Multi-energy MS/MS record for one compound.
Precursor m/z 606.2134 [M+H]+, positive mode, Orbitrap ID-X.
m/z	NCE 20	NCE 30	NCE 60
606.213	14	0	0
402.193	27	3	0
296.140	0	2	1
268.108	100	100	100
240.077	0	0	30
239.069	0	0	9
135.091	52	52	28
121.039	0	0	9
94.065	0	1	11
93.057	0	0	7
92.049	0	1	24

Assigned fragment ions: 268.108 C15H14N3O2+, 240.077 C13H10N3O2+, 135.091 C8H11N2+, 94.065 C6H8N+, 92.049 C6H6N+
Elemental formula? C32H27F4N5O3
Structure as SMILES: CCOc1ccc(-n2c(C(C)N(Cc3cccnc3)C(=O)Cc3ccc(F)c(C(F)(F)F)c3)nc3ncccc3c2=O)cc1
